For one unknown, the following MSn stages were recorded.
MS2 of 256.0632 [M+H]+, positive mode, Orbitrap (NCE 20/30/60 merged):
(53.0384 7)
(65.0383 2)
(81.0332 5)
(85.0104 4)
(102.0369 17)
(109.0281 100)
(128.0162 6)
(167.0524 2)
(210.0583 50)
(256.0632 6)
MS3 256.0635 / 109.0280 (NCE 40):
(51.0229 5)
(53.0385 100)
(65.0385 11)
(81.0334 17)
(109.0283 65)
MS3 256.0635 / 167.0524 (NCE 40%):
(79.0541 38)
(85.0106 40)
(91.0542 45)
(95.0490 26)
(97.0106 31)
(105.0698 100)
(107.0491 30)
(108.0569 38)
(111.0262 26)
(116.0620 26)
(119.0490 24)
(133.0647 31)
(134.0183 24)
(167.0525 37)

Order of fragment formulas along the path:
C11H14NO4S+, minus C5H9NO2S gives C6H5O2+
1. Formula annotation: C11H13NO4S
2. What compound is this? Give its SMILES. Cc1ccoc1C(=O)NC1(C(=O)O)CCSC1
3. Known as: 3-(3-Methylfuran-2-carboxamido)tetrahydrothiophene-3-carboxylic acid
